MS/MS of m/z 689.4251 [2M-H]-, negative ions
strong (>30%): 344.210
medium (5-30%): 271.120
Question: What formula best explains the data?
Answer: C18H27N5O2
Question: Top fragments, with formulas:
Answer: 344.210 C18H26N5O2-; 271.120 C14H15N4O2-
Question: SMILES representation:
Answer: CC(NC(=O)NC(C)(C)C)C1CCCN(C(=O)c2c[nH]c(C#N)c2)C1
Question: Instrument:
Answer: Bruker timsTOF Pro 2
Question: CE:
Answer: 40 eV
Question: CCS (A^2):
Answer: 265.0
